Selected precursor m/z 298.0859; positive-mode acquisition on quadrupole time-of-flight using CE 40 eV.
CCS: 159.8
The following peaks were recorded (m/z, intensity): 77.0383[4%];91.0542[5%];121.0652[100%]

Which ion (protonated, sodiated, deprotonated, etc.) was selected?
[M+H]+
Formula:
C12H15N3O4S
Key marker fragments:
121.0652 = methoxybenzyl, 91.0542 = benzyl/tropylium, 77.0383 = phenyl
Anyone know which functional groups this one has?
methoxy; sulfonamide; benzene ring
Predicted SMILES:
o1nc(N)c(S(=O)(=O)NCc2ccc(OC)cc2)c1C
